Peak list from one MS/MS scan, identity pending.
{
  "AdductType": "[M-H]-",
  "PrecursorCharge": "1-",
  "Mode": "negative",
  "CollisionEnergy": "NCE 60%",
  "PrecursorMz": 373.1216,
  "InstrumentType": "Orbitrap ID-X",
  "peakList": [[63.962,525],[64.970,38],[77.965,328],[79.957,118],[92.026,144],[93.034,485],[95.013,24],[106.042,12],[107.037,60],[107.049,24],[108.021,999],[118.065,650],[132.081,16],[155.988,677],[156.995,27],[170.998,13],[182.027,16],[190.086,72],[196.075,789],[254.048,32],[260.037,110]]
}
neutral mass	374.1300
formula	C19H22N2O4S
rdbe	10
smiles	CC(NS(=O)(=O)c1ccc(OCC(=O)NC2CC2)cc1)c1ccccc1
